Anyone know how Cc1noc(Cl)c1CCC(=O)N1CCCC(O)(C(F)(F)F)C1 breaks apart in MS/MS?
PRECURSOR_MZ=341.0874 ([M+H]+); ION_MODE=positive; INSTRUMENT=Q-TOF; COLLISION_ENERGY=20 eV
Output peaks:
96.0447 (3), 112.0398 (11), 130.0058 (4), 138.0555 (2), 152.0688 (33), 154.0508 (23), 170.0795 (54), 194.0793 (18), 206.0795 (22), 236.0886 (2), 263.1012 (17), 277.1169 (4), 300.0619 (4), 305.1118 (32), 341.0883 (100)
